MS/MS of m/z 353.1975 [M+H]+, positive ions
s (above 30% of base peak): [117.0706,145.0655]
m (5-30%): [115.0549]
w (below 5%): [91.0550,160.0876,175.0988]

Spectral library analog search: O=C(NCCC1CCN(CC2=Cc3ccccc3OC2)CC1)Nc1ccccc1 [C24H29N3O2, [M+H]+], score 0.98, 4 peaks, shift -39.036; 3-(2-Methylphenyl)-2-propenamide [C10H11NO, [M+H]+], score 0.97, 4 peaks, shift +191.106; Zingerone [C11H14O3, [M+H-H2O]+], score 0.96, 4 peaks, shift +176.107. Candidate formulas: C12H26ClFN8O (0.0 ppm), C20H24N4O2 (+0.8 ppm), C13H29N4O5P (+7.6 ppm), C15H22F2N8 (-9.4 ppm); 39 CHNOPSFCl formulas within 10 ppm. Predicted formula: C20H24N4O2. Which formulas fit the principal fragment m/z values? 145.0655 C10H9O+, 117.0706 C9H9+, 115.0549 C9H7+. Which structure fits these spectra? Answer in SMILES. C1CC1c1n[nH]c(C2CC(OC)CN2C(=O)c2cccc3c2CCC3)n1. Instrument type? Bruker timsTOF Pro 2. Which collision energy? 40 eV. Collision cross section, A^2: 187.4.
